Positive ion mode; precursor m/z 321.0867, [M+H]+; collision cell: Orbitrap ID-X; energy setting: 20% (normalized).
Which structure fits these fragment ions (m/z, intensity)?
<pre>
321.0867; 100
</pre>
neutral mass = 320.0797
candidate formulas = C18H12N2O4 (-0.9 ppm), C9H14FN6O4P (-1.2 ppm), C11H12N8O2S (-3.0 ppm), C13H12F4N2O3 (+3.2 ppm), C13H15F3N2O2S (-3.8 ppm); 40 CHNOPSFCl formulas within 5 ppm
formula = C18H12N2O4
smiles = N(C(=O)c1ccco1)c1ccc(-c2nc3ccccc3o2)c(O)c1
